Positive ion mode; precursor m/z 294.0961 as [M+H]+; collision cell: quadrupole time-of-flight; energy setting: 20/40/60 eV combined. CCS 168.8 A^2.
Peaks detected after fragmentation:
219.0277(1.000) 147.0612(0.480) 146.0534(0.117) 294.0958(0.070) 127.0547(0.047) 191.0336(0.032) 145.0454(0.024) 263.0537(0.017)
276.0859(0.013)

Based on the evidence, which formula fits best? C15H16FNO2S
What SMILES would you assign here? Cc1cc(C(=O)N(C)CCO)sc1-c1ccc(F)cc1
